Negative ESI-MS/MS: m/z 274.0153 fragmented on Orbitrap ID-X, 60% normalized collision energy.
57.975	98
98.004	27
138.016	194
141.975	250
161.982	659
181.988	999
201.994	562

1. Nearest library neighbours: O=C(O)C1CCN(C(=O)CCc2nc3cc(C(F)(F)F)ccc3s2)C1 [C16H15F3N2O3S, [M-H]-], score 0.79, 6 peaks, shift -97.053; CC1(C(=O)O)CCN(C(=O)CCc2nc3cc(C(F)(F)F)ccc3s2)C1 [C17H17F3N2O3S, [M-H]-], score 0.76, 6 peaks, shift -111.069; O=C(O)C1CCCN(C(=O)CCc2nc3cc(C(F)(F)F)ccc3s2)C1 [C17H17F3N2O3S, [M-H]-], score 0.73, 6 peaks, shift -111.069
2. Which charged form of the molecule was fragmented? [M-H]-
3. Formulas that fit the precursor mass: C11H8F3NO2S (-0.8 ppm), C8H6F5NO4 (+3.2 ppm), C7H15FNO3PS2 (+3.9 ppm), C6H12ClFN3O4P (-4.4 ppm), C8H9F4NO3S (-4.9 ppm); 19 CHNOPSFCl formulas within 5 ppm
4. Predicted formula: C11H8F3NO2S
5. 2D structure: O=C(O)CCc1nc2cc(C(F)(F)F)ccc2s1
